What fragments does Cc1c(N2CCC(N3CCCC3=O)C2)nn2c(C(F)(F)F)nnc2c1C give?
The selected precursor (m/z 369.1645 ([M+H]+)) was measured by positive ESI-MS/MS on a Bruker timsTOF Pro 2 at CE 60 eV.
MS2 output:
86.0606:999[C4H8NO+] 224.0747:812[C9H8F2N5+] 244.0807:811[C9H9F3N5+] 169.0576:809 124.0761:756[C7H10NO+] 197.0638:678[C8H7F2N4+] 96.0810:486[C6H10N+] 217.0708:447[C8H8F3N4+] 190.0598:416 170.0544:415 94.0657:361[C6H8N+] 90.0151:330 146.0843:311 68.0497:296[C4H6N+] 119.0614:271 195.0479:271[C8H5F2N4+]
